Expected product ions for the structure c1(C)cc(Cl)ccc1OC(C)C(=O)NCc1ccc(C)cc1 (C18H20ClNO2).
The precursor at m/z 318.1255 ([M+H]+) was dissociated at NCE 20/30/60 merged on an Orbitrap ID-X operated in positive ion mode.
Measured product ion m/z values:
56.0493=25
79.0540=52
103.0540=29
105.0696=1000
106.0649=25
148.1117=37
169.0414=74
177.1147=48
198.0679=21
318.1254=30
